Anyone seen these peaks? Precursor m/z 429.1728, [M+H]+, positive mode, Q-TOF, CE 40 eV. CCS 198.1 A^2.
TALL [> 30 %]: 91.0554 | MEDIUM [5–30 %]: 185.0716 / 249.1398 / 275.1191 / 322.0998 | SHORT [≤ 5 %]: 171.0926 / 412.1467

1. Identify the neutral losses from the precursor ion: H3N (ammonia) to 412.1467
2. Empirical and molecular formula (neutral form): C25H21FN4O2
3. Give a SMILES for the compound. Cc1ccc(-c2nn(Cc3ccccc3)cc2C(=O)Nc2ccc(F)c(C(N)=O)c2)cc1
